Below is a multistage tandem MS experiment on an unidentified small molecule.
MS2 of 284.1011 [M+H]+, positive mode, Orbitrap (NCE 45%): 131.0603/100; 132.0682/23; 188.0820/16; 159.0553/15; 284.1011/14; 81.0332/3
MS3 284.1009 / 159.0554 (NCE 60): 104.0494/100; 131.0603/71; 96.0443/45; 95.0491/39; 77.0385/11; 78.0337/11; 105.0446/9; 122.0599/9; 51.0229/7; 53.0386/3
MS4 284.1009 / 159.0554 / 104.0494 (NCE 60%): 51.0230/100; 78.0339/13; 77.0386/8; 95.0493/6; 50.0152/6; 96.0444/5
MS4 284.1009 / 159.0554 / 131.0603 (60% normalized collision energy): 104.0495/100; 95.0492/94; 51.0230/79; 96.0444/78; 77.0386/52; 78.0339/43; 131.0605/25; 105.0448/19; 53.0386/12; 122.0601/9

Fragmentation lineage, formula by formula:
C13H13F3N3O+, minus C4H6F3N gives C9H7N2O+, minus C2HNO gives C7H6N+
C13H13F3N3O+, minus C4H6F3N gives C9H7N2O+, minus CO gives C8H7N2+
formula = C13H12F3N3O
smiles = O=C(Cc1c[nH]c2ncccc12)N1CC(C(F)(F)F)C1
